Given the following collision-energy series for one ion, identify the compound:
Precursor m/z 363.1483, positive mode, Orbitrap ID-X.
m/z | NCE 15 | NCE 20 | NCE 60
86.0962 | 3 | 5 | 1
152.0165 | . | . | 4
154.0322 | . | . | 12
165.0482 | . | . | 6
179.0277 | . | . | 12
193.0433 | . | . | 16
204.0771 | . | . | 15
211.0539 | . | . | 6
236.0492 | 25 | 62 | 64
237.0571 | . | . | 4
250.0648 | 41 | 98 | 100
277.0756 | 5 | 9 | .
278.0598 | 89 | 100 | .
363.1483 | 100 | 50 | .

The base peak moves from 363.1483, C17H23N4O3S+, at the lowest energy to 250.0648, C11H12N3O2S+, at the highest.
1. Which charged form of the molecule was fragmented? [M+H]+
2. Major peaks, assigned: 278.0598 C12H12N3O3S+, 250.0648 C11H12N3O2S+, 236.0492 C10H10N3O2S+, 204.0771 C10H10N3O2+
3. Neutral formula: C17H22N4O3S
4. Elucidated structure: Cn1c(=O)c2c(SCC(=O)NC3CCCC3)c(C)cnc2n(C)c1=O
